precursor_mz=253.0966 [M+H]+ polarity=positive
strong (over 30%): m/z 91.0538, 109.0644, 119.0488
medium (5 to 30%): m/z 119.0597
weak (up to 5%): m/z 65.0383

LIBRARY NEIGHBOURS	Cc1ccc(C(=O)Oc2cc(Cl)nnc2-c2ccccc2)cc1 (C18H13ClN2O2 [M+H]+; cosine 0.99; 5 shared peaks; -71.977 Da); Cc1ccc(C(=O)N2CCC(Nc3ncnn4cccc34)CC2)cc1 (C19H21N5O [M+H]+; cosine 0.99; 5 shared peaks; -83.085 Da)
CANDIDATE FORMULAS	C7H16N4O4S (+0.4 ppm), C10H13ClN6 (+1.2 ppm), C15H12N2O2 (-2.2 ppm), C8H9FN8O (+3.9 ppm), C8H12N8S (-4.9 ppm); 10 CHNOPSFCl formulas within 5 ppm
FORMULA	C15H12N2O2
FRAGMENTS	119.0597 C7H7N2+; 119.0488 C8H7O+; 91.0538 C7H7+
NAME	BAMB-4
SMILES	c1ccc2onc(NC(=O)c3ccc(C)cc3)c2c1
INSTRUMENT	Orbitrap ID-X
COLLISION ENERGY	60% (normalized)
